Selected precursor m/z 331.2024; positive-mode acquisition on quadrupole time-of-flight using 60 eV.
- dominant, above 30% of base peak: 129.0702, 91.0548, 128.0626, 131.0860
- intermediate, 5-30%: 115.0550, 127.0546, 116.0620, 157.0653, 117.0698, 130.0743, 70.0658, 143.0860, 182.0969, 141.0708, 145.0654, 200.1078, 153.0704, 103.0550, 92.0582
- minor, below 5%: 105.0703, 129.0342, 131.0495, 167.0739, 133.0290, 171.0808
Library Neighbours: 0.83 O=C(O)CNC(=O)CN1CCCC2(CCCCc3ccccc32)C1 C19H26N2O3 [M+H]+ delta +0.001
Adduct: [M+H]+
Formula: C19H26N2O3
Precursor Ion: C19H27N2O3+
Fragments: 131.0860 C10H11+, 129.0702 C10H9+, 128.0626 C10H8+, 115.0550 C9H7+, 91.0548 C7H7+
Diagnostic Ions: 91.0548 = benzyl/tropylium
Groups: carboxylic acid; amide; tertiary amine; benzene ring; piperidine
Smiles: O=C(CN1CCC(c2ccccc2C(=O)O)CC1)NCC1CCC1
Name: 2-(1-{[(cyclobutylmethyl)carbamoyl]methyl}piperidin-4-yl)benzoic acid
